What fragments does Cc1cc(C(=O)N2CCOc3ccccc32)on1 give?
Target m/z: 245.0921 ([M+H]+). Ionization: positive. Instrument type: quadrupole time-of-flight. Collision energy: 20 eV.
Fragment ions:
{"peaks": [[82.0289,0.26,"C4H4NO+"],[106.0652,0.03,"C7H8N+"],[110.0243,0.47,"C5H4NO2+"],[118.0657,0.03,"C8H8N+"],[120.0449,0.04,"C7H6NO+"],[134.0606,0.28,"C8H8NO+"],[135.0686,0.88,"C8H9NO+"],[148.0762,0.08,"C9H10NO+"],[162.0559,0.21,"C9H8NO2+"],[175.0869,0.15,"C10H11N2O+"],[176.0705,0.10],[204.0657,0.10],[217.0969,0.06,"C12H13N2O2+"],[245.0925,1.00,"C13H13N2O3+"]]}
